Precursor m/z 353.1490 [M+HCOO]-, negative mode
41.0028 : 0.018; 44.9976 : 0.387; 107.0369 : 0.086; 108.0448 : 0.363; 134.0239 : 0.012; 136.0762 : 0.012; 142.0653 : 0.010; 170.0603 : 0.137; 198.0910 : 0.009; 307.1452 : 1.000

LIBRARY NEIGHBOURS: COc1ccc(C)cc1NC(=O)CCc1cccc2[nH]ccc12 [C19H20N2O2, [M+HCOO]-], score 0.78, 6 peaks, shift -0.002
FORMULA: C19H20N2O2
FRAGMENTS: 170.0603 C11H8NO-; 108.0448 C6H6NO-; 107.0369 C6H5NO-
GROUPS: amide; benzene ring; indole
SMILES: CCOc1ccccc1NC(=O)CCc1cccc2[nH]ccc12
NAME: N-(2-ETHOXYPHENYL)-3-(1H-INDOL-4-YL)PROPANAMIDE
INSTRUMENT: Orbitrap ID-X
COLLISION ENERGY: stepped or merged NCE 15/20/60
